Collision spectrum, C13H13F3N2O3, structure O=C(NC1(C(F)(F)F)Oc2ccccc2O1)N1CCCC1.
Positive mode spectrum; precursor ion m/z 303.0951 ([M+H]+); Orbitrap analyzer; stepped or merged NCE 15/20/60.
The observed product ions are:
(55.0540 0.37); (56.0129 0.05); (98.0596 1.00); (139.0188 0.03); (189.0159 0.04); (303.0953 0.07)
